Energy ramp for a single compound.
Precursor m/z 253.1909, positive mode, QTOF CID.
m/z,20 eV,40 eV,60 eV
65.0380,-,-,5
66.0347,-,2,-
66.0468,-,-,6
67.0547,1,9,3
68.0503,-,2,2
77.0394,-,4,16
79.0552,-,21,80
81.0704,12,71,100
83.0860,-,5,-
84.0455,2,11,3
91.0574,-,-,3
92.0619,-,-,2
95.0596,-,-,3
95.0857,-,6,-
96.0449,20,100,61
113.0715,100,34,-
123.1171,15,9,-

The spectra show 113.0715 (C5H9N2O+) as the strongest signal at low energy, with 81.0704 (C6H9+) taking its place at high energy.
Which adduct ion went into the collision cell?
[M+H]+
For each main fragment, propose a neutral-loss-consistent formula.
123.1171 C9H15+; 113.0715 C5H9N2O+; 96.0449 C5H6NO+; 84.0455 C4H6NO+; 81.0704 C6H9+; 79.0552 C6H7+
Elemental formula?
C14H24N2O2
What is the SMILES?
Cc1cc(CNC(C)(CO)C2CCCCC2)on1
